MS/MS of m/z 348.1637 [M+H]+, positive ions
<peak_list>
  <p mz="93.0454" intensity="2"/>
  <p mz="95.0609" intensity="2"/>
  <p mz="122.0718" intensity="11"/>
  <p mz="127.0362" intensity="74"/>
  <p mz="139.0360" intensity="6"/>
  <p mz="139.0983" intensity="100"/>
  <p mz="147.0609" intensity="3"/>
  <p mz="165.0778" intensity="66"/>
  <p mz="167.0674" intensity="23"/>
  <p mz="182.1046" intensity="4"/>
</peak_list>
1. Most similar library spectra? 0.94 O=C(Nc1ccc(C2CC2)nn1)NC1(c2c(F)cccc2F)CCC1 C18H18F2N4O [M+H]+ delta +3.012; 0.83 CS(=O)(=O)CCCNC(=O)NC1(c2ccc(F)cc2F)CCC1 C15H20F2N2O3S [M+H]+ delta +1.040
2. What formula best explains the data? C17H19F2N5O
3. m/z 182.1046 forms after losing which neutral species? C10H8F2
4. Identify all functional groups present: urea; benzene ring; pyrimidine; aryl fluoride
5. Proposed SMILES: CN(C)c1ccnc(NC(=O)NC2(c3c(F)cccc3F)CCC2)n1
6. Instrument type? Bruker timsTOF Pro 2
7. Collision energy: 40 eV
8. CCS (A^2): 178.3
